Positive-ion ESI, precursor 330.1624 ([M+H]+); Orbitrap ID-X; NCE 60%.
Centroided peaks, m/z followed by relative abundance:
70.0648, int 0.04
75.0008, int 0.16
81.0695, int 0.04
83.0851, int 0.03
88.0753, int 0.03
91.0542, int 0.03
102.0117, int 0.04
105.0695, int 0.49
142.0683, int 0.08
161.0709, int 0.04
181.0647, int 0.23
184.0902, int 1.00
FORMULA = C18H23N3OS
GROUPS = amide; benzene ring
SMILES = CC(CC(=O)Nc1nnc(C2CCCCC2)s1)c1ccccc1
